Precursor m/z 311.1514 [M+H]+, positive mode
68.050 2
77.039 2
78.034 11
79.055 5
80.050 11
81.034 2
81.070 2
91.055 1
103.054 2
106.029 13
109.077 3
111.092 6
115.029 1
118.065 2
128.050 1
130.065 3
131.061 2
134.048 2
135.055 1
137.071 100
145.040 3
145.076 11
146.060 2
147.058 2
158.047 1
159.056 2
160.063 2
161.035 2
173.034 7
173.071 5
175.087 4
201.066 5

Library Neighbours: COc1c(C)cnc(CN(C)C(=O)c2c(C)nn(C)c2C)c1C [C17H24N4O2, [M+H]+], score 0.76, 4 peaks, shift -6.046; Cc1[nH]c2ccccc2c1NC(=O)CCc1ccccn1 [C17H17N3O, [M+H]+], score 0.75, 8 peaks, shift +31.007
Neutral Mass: 310.1430
Formula: C17H18N4O2
Groups: amide, benzene ring, pyrazole
Smiles: Cc1nn(C)c(C)c1C(=O)Nc1ccc2nc(C3CC3)oc2c1
Instrument: Bruker timsTOF Pro 2
Collision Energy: 60 eV
